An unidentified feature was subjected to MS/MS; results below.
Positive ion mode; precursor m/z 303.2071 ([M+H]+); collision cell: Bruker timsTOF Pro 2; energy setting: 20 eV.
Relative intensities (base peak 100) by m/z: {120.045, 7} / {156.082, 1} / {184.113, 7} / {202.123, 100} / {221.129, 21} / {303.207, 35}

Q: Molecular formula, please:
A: C18H26N2O2
Q: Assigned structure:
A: CC1(O)CCN(C(=O)c2ccccc2NC2CCCCC2)C1
